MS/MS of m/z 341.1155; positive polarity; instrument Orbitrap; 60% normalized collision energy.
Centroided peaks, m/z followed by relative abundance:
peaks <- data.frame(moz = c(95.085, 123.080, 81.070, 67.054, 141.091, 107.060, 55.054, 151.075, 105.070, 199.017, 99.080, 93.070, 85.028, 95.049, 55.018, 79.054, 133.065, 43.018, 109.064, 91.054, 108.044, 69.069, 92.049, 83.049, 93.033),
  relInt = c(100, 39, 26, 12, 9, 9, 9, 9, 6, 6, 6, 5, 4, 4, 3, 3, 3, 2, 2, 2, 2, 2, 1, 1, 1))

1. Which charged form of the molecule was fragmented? [M+H]+
2. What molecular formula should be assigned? C15H20N2O5S
3. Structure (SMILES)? CC1(C)CC(CCC(=O)Nc2ccc(S(N)(=O)=O)cc2)C(=O)O1
4. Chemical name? 3-(5,5-dimethyl-2-oxooxolan-3-yl)-N-(4-sulfamoylphenyl)propanamide
